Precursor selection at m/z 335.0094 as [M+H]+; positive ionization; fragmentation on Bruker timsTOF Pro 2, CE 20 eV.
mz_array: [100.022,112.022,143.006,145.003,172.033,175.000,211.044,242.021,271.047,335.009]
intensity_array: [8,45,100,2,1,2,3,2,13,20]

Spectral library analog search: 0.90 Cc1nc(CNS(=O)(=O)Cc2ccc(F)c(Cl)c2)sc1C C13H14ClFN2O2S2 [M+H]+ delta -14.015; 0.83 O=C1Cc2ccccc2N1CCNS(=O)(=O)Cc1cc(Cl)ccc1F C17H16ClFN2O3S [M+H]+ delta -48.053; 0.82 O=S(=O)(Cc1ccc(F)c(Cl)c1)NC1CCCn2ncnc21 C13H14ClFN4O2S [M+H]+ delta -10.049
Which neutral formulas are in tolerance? C12H12ClFN2O2S2 (+2.5 ppm), C20H5ClF2O (+7.3 ppm), C14H7ClN2O6 (+8.6 ppm); 114 CHNOPSFCl formulas within 10 ppm
Composition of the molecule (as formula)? C12H12ClFN2O2S2
Annotated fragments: 143.006 C7H5ClF+; 112.022 C5H6NS+
Report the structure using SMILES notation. Cc1cnc(CNS(=O)(=O)Cc2cc(Cl)ccc2F)s1
